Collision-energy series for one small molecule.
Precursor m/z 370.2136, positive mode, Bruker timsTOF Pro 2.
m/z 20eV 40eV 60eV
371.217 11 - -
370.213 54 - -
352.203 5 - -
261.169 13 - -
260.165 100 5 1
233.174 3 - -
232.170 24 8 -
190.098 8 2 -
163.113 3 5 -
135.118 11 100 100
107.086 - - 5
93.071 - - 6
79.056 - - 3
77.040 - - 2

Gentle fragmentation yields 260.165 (C16H22NO2+) as the main ion, while stronger fragmentation makes 135.118 (C10H15+) the main ion.
ADDUCT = [M+H]+
FRAGMENTS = 260.165 C16H22NO2+; 232.170 C15H22NO+; 135.118 C10H15+
FORMULA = C21H27N3O3
NAME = 1-(adamantane-1-carbonyl)-N-(4-hydroxypyridin-3-yl)pyrrolidine-2-carboxamide
SMILES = O=C(Nc1cnccc1O)C1CCCN1C(=O)C12CC3CC(CC(C3)C1)C2
